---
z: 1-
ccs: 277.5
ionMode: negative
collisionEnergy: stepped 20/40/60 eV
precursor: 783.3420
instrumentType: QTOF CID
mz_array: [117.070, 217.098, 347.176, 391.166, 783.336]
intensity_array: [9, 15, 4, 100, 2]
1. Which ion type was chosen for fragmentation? [2M-H]-
2. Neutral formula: C23H24N2O4
3. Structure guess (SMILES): CCC(=O)N1CCc2cc(C(=O)N3CC(C(=O)O)C(c4ccccc4)C3)ccc21
